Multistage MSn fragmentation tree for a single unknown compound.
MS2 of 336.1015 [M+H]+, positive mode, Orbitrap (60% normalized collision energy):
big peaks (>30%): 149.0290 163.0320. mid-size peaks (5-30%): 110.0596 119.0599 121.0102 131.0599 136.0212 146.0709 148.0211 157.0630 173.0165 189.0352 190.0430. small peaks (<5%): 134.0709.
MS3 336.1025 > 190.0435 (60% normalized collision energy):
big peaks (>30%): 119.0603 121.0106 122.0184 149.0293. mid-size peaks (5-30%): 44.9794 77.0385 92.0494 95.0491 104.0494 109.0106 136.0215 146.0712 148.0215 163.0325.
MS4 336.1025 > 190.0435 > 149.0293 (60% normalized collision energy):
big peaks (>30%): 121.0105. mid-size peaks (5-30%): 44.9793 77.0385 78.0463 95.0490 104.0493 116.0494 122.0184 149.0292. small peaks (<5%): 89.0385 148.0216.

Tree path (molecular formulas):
C16H14N7S+ -(C7H6N4)-> C9H8N3S+ -(CHN2)-> C8H7NS+
Formula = C16H13N7S
Smiles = Cc1cccnc1Nc1nc(-c2cccc(-n3cnnn3)c2)cs1
